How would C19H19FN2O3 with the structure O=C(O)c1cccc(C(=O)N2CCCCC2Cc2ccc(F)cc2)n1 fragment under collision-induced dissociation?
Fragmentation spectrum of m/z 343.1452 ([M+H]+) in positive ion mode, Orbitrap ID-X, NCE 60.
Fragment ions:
109.0446:100[C7H6F+] 140.0342:74 135.0604:31[C9H8F+] 94.0285:16[C5H4NO+] 115.0541:9[C9H7+] 122.0235:7[C6H4NO2+] 124.0391:6[C6H6NO2+]
